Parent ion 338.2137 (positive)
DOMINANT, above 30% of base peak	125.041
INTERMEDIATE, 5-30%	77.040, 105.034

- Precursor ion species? [M+H]+
- How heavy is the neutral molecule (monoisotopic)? 337.2053
- Which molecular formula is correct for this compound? C19H28FNO3
- Identify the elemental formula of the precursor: C19H29FNO3+
- Major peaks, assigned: 125.041 C7H6FO+
- What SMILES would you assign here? CCOc1ccc(CN2CCC3(CC2)C(O)CC3OCC)cc1F
- Instrument: Bruker timsTOF Pro 2
- Collision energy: 60 eV
- Collision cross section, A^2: 181.9
